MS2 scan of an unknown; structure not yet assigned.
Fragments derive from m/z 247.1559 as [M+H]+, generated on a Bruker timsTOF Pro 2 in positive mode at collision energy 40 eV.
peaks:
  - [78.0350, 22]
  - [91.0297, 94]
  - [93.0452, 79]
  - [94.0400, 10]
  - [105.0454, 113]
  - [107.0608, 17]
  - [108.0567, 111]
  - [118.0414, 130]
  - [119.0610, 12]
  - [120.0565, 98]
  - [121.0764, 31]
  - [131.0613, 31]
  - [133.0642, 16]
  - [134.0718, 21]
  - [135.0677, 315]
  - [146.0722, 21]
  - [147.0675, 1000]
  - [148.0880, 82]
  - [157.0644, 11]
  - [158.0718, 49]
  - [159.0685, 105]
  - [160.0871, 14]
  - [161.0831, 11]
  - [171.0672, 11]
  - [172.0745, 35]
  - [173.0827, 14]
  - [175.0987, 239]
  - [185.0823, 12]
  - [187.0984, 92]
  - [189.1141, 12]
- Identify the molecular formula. C13H18N4O
- Please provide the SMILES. Cc1cc(C#N)nc(N(CCCCO)C2CC2)n1
